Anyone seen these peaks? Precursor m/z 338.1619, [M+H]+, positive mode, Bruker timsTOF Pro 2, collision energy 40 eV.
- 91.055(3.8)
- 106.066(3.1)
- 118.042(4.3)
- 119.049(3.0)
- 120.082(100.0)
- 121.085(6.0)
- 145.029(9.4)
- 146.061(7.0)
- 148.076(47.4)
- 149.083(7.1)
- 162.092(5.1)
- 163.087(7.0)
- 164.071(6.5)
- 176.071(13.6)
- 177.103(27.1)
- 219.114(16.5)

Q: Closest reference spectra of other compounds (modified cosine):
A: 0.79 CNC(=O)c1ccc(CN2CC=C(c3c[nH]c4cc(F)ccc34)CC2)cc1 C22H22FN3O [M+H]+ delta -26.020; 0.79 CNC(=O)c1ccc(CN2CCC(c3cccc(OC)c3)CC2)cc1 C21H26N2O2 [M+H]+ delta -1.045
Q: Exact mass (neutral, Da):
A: 337.1539
Q: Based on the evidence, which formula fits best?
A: C18H19N5O2
Q: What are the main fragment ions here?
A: 219.114 C12H15N2O2+, 177.103 C10H13N2O+, 176.071 C10H10NO2+, 163.087 C9H11N2O+, 162.092 C10H12NO+, 148.076 C9H10NO+, 146.061 C9H8NO+, 120.082 C8H10N+
Q: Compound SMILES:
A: O=C(NC)c1ccc(CN(C)C(=O)Cn2nnc3ccccc32)cc1
